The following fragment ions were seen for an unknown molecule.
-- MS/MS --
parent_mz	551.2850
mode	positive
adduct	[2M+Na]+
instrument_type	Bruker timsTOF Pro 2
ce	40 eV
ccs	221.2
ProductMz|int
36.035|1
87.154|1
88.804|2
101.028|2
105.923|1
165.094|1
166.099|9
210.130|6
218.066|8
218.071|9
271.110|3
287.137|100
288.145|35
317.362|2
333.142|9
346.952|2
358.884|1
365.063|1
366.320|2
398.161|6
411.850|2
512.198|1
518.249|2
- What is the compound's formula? C14H20N2O3
- Deduced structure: C(=O)(NCC(C)Oc1cccc(OC)c1)NC1CC1
- Assigned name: 3-cyclopropyl-1-[2-(3-methoxyphenoxy)propyl]urea
